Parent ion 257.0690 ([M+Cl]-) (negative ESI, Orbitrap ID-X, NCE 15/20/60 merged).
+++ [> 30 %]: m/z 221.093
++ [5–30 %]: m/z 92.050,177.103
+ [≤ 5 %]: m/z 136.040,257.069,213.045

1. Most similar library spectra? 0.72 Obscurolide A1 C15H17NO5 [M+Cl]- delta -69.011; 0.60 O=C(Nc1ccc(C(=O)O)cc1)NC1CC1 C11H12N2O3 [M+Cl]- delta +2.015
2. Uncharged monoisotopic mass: 222.1004
3. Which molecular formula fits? C11H14N2O3
4. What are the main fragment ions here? 221.093 C11H13N2O3-; 177.103 C10H13N2O-; 136.040 C7H6NO2-; 92.050 C6H6N-
5. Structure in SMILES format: CC(C)NC(=O)Nc1ccc(C(=O)O)cc1
